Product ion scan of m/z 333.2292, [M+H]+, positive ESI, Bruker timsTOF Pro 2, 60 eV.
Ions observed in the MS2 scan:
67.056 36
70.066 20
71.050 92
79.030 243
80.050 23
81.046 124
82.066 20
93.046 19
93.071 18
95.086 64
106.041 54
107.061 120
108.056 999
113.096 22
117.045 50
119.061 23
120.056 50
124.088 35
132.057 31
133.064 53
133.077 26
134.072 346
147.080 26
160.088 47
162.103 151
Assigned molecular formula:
C18H28N4O2
Structure, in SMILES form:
CCC1OCCCC1C(=O)N(C)C1CCN(c2cnccn2)CC1
